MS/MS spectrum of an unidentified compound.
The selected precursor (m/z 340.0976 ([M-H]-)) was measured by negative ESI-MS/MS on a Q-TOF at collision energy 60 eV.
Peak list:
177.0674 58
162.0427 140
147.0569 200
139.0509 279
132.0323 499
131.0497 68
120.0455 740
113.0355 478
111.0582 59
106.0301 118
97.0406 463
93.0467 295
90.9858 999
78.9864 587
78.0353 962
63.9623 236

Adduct [M-H]- -> M = 340.0976 + 1.0073 = 341.1049 Da
With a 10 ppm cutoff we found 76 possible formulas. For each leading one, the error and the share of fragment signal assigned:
C14H19N3O5S +1.0 ppm, 100%
C13H17FN5O3P -1.3 ppm, 96%
C12H21F2N3O2S2 +1.6 ppm, 90%
C9H20ClN7O3S +3.5 ppm, 92%
C10H18F2N5O4P -4.6 ppm, 96%
m/z 63.9623 is explained by C14H19N3O5S as O2S-; no subformula of C13H17FN5O3P matches it.
The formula C14H19N3O5S best accounts for the observed fragments, at +1.0 ppm and RDBE 7.
Diagnostic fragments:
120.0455 C7H6NO-, loss of C7H12N2O4S
113.0355 C4H5N2O2-, loss of C10H13NO3S
90.9858 C2H3O2S-, loss of C12H15N3O3
78.9864 CH3O2S-, loss of C13H15N3O3
78.0353 C5H4N-, loss of C9H14N2O5S
For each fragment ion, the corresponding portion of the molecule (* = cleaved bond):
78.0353 *c1cccnc1*
Result: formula C14H19N3O5S, SMILES c1(C(=O)NC(C)C(=O)N2CCS(=O)(=O)CC2)cccnc1OC
